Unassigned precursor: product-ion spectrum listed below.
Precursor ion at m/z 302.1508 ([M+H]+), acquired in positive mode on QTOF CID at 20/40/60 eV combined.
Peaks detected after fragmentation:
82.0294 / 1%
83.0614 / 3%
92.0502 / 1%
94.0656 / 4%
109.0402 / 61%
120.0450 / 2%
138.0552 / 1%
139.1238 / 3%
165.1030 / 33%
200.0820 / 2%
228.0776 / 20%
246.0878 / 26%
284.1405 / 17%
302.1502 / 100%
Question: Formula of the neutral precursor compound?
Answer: C16H19N3O3
Question: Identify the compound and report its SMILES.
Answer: Cc1c(C(=O)Nc2cccc(C(=O)O)c2)cnn1CC(C)C
